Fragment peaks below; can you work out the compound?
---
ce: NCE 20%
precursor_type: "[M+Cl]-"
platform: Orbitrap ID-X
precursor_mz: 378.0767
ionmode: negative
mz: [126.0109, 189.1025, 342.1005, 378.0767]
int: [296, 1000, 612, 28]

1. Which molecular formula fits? C18H18ClN3O2
2. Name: N-(3-chlorophenyl)-N'-[4-(1-pyrrolidinylcarbonyl)phenyl]urea
3. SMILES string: O=C(Nc1ccc(C(=O)N2CCCC2)cc1)Nc1cccc(Cl)c1
